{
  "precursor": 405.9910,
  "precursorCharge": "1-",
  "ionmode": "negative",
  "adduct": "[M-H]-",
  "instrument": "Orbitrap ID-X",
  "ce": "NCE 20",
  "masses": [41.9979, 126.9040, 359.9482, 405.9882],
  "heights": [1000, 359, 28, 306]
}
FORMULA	C12H14IN3O5
FRAGMENTS	41.9979 CNO-
SMILES	CCOC(=O)C(N1CCCC1=O)n1cc(I)c(=O)[nH]c1=O
